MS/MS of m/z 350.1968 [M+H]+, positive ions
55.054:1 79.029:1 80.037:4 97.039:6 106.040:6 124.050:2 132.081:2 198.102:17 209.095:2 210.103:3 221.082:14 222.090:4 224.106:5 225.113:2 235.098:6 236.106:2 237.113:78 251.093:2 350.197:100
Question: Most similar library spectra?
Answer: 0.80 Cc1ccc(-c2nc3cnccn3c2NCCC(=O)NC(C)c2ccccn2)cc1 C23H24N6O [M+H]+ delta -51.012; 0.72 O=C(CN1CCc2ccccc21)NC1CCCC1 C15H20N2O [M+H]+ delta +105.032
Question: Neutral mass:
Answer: 349.1903
Question: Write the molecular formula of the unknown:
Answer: C20H23N5O
Question: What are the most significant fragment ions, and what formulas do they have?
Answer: 237.113 C14H13N4+; 235.098 C14H11N4+; 221.082 C13H9N4+; 97.039 C4H5N2O+; 80.037 C4H4N2+
Question: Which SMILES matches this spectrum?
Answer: Cc1ccc(-c2nc3cnccn3c2NCCC(=O)NCC2CC2)cc1
Question: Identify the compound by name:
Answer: N-(CYCLOPROPYLMETHYL)-3-{[2-(4-METHYLPHENYL)IMIDAZO[1,2-A]PYRAZIN-3-YL]AMINO}PROPANAMIDE
Question: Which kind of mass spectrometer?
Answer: Orbitrap ID-X
Question: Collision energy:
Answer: stepped or merged NCE 20/45/60
